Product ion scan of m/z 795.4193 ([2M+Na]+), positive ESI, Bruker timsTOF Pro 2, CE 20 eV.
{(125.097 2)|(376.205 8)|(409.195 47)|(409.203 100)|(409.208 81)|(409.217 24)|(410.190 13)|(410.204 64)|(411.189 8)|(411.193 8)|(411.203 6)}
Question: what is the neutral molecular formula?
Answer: C21H30N4OS
Question: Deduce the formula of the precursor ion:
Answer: C42H60N8NaO2S2+
Question: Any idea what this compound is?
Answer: N-[3-(methylsulfanyl)-1-{[1,2,4]triazolo[4,3-a]pyridin-3-yl}propyl]-decahydronaphthalene-2-carboxamide
Question: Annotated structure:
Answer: CSCCC(NC(=O)C1CCC2CCCCC2C1)c1nnc2ccccn12
